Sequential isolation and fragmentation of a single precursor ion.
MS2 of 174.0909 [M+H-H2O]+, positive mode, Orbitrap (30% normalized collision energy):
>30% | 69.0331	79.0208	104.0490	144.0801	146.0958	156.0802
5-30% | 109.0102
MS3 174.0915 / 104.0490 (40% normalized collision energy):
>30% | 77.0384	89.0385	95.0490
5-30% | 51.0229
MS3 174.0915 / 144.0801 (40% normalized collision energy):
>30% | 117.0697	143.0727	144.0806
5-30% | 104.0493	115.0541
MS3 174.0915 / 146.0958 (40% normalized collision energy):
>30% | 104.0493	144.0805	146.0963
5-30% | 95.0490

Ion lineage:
C11H12NO+, minus C4H6O gives C7H6N+
C11H12NO+, minus CH2O gives C10H10N+
C11H12NO+, minus CO gives C10H12N+
- Which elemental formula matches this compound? C11H13NO2
- Predicted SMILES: O=C(O)C1CCN(c2ccccc2)C1
- Compound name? 1-Phenylpyrrolidine-3-carboxylic acid
